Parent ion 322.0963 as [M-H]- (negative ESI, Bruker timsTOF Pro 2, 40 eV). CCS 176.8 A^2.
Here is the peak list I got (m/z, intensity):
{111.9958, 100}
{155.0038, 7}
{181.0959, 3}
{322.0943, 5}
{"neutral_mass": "323.1037", "formula": "C15H18ClN3O3", "smiles": "O=C1CCC(NC(=O)c2cncc(Cl)c2)C(C2CCCO2)N1"}
